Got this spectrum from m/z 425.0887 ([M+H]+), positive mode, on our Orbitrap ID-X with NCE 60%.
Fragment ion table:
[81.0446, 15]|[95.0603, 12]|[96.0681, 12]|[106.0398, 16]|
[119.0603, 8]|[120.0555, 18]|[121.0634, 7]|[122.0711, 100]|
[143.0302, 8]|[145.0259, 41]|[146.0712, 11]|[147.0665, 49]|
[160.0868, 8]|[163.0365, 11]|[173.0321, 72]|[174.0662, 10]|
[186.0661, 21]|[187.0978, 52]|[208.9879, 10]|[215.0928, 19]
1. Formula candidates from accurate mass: C11H23F2N4O5PS2 (-0.3 ppm), C18H15F3N4O3S (-0.6 ppm), C11H24N2O11S2 (-1.7 ppm), C26H11F3N2O (-2.2 ppm), C10H14ClF5N8O3 (+3.9 ppm); 141 CHNOPSFCl formulas within 5 ppm
2. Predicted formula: C18H15F3N4O3S
3. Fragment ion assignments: 187.0978 C10H11N4+, 186.0661 C10H8N3O+, 147.0665 C7H7N4+, 145.0259 C7H4F3+, 122.0711 C6H8N3+
4. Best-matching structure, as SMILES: O=S(=O)(NCCn1ccn2nc(-c3ccco3)cc12)c1ccc(C(F)(F)F)cc1
